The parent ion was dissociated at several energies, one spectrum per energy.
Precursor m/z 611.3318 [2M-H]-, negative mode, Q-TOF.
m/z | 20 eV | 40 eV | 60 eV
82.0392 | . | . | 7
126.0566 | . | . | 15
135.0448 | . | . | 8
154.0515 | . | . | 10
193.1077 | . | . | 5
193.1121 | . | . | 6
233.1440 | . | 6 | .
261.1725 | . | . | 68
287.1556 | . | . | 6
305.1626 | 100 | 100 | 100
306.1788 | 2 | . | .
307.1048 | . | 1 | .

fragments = 305.1626 C15H21N4O3-; 261.1725 C14H21N4O-; 154.0515 C7H8NO3-; 126.0566 C6H8NO2-
formula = C15H22N4O3
smiles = O=C(CN1CCCC1C(=O)O)Nc1ccnn1C1CCCC1
name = 1-{[(1-cyclopentyl-1H-pyrazol-5-yl)carbamoyl]methyl}pyrrolidine-2-carboxylic acid
